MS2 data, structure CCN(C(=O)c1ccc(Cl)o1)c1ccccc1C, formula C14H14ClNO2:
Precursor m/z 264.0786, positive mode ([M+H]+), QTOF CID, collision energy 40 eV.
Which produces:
- ABUNDANT: 128.975
- LESS ABUNDANT: 72.985 91.055 106.066 127.991 134.061 154.066 182.061
- LOW ABUNDANCE: 100.980 116.051 120.082 144.082
